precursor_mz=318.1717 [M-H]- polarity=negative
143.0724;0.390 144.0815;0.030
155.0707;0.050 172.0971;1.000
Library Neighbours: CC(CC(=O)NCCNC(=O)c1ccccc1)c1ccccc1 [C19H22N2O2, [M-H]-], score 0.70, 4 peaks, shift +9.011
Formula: C18H25NO4
Fragments: 172.0971 C8H14NO3-; 155.0707 C8H11O3-; 144.0815 C10H10N-; 143.0724 C7H11O3-
Smiles: Cc1ccc(CC(=O)NCC(C(=O)O)C2CCOCC2)cc1C
Instrument: Bruker timsTOF Pro 2
Collision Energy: 60 eV
Ccs: 178.4
